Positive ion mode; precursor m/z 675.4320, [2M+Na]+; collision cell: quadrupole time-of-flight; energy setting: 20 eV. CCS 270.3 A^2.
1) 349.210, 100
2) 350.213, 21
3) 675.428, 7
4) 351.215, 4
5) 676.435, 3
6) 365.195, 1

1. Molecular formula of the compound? C17H30N2O4
2. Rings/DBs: 4
